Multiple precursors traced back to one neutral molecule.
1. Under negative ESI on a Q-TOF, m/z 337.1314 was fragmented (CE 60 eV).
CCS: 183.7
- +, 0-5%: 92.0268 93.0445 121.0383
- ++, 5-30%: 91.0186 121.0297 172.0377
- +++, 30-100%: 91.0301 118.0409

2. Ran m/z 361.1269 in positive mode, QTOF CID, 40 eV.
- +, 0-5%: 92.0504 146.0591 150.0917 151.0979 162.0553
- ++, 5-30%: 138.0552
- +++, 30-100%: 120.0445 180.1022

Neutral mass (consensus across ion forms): 338.1387 from 337.1314 as [M-H]-, 338.1377 from 361.1269 as [M+Na]+
Formula: C18H18N4O3
Fragments: from the [M-H]- precursor, 121.0297 C7H5O2-; 118.0409 C6H4N3-; 91.0186 C6H3O-
Smiles: CC(C)C(NC(=O)c1ccc2c(c1)OCO2)c1nnc2ccccn12
